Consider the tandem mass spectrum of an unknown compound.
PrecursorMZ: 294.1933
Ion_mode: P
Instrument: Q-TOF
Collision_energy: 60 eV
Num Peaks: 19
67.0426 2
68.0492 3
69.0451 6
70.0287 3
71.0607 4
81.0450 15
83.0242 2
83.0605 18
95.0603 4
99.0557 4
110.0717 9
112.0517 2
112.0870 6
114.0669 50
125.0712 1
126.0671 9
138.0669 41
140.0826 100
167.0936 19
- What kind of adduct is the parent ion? [M+H]+
- What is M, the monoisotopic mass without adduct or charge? 293.1852
- Which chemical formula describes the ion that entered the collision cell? C14H24N5O2+
- List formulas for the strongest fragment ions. 167.0936 C7H11N4O+; 140.0826 C6H10N3O+; 138.0669 C6H8N3O+; 114.0669 C4H8N3O+; 83.0605 C4H7N2+
- How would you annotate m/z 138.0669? C6H8N3O+
- Interpret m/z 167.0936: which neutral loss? C7H13NO
- Neutral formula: C14H23N5O2
- How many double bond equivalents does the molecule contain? 6
- What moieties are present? amide, tertiary amine, piperidine
- Structure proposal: CC1CCCCN1C(=O)CN1CCn2c(nn(C)c2=O)C1
